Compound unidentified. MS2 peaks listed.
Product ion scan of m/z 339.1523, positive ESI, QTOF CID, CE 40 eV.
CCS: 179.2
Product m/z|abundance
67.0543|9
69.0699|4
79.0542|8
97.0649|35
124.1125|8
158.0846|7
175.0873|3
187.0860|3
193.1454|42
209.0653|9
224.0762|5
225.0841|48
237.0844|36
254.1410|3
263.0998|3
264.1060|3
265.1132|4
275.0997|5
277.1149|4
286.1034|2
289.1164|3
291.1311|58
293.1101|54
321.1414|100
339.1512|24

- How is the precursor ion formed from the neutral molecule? [M+H]+
- If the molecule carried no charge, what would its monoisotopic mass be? 338.1442
- Formula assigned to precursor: C17H21F2N2O3+
- Assign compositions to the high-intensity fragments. 321.1414 C17H19F2N2O2+, 293.1101 C15H15F2N2O2+, 291.1311 C16H17F2N2O+
- Formula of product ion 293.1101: C15H15F2N2O2+
- Losses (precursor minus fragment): H2O (water) to 321.1414
- Formula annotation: C17H20F2N2O3
- Rings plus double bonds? 8
- Key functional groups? alcohol, benzene ring, pyridine
- Identify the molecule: 4-({[6-(difluoromethoxy)-2-methylquinolin-4-yl]amino}methyl)oxan-4-ol
- Which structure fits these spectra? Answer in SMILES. Cc1cc(NCC2(O)CCOCC2)c2cc(OC(F)F)ccc2n1
